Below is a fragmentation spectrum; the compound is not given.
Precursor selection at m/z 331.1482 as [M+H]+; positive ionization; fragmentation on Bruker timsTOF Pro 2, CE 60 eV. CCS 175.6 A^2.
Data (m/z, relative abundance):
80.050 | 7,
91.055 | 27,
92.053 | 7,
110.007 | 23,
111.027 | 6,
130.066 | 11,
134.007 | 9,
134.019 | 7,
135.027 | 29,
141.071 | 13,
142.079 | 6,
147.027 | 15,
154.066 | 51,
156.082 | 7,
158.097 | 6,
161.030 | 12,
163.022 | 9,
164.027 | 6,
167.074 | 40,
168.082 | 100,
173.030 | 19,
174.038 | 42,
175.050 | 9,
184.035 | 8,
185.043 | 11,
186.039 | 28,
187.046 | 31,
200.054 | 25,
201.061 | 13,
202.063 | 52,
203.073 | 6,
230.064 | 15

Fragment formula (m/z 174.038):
C10H8NS+
Formula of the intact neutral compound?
C18H22N2O2S
What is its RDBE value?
9
Which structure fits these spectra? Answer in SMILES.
O=C(c1c(-n2cccc2)sc2c1CCCC2)N1CCC(O)CC1
Compound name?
1-[2-(1H-pyrrol-1-yl)-4,5,6,7-tetrahydro-1-benzothiophene-3-carbonyl]piperidin-4-ol
